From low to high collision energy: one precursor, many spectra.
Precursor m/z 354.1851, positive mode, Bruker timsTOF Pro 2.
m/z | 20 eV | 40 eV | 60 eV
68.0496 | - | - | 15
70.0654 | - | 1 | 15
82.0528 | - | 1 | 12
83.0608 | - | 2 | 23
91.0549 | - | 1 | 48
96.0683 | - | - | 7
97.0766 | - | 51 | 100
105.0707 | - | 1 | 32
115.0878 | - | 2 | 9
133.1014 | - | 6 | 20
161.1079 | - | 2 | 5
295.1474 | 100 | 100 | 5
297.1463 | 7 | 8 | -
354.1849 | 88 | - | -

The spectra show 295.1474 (C15H23N2O2S+) as the strongest signal at low energy, with 97.0766 (C5H9N2+) taking its place at high energy.
adduct	[M+H]+
fragments	295.1474 C15H23N2O2S+; 133.1014 C10H13+; 105.0707 C8H9+; 97.0766 C5H9N2+; 91.0549 C7H7+; 83.0608 C4H7N2+; 82.0528 C4H6N2+; 70.0654 C4H8N+
formula	C17H27N3O3S
smiles	CCC(C)c1ccc(S(=O)(=O)N2CCN(CCC(N)=O)CC2)cc1
name	3-{4-[4-(butan-2-yl)benzenesulfonyl]piperazin-1-yl}propanamide
